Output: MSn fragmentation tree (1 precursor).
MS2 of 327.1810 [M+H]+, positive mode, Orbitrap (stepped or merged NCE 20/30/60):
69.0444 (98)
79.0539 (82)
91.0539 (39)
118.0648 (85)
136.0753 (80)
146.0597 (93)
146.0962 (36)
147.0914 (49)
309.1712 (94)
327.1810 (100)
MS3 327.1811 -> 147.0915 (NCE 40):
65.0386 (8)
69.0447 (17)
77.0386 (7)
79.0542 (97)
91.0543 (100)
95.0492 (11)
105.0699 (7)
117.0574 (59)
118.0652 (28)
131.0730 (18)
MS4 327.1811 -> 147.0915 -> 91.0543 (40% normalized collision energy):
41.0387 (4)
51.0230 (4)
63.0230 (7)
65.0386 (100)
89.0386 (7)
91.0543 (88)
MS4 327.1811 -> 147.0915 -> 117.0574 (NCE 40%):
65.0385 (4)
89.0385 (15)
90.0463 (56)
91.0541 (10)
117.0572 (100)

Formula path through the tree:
C18H23N4O2+ -(C9H12N2O2)-> C9H11N2+ -(C2H4N2)-> C7H7+
C18H23N4O2+ -(C9H12N2O2)-> C9H11N2+ -(CH4N)-> C8H7N+
formula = C18H22N4O2
smiles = O=C(NC1CC(Cn2cccn2)CC1O)c1ccnc2c1CCC2
